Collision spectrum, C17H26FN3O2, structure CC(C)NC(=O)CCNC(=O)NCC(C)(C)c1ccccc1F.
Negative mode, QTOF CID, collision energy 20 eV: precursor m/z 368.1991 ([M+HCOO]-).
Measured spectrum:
322.1931; 100 <C17H25FN3O2-> / 155.0827; 60 <C7H11N2O2-> / 368.1991; 36 / 112.0766; 21 <C6H10NO-> / 189.1033; 20 <C11H13N2O-> / 129.1031; 19 <C6H13N2O-> / 209.1098; 19 <C11H14FN2O->
CCS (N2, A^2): 187.9
